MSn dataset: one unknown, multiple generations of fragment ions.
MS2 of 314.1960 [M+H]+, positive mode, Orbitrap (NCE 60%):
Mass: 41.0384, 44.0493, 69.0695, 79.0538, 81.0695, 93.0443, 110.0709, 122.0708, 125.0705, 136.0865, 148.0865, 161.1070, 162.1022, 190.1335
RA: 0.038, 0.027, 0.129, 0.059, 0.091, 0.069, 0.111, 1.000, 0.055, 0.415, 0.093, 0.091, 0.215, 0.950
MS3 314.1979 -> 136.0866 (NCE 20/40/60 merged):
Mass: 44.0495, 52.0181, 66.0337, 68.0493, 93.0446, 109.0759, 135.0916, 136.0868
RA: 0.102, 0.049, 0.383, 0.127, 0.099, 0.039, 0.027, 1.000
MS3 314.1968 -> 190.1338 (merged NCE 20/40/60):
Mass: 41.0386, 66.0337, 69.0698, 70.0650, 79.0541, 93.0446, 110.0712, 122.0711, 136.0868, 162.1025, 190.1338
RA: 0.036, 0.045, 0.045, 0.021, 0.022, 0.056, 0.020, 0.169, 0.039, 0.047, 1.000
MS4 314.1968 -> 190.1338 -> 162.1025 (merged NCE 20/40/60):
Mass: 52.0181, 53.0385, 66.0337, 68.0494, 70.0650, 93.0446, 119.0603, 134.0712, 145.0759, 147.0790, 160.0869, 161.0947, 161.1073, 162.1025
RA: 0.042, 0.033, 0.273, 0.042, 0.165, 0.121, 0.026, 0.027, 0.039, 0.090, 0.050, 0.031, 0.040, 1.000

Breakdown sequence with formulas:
C17H24N5O+ -(C10H14N2O)-> C7H10N3+
C17H24N5O+ -(C6H8N2O)-> C11H16N3+ -(C2H4)-> C9H12N3+
{"formula": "C17H23N5O", "smiles": "Cc1cc(N2CCC(COc3ncnc(C)c3C)CC2)ncn1"}
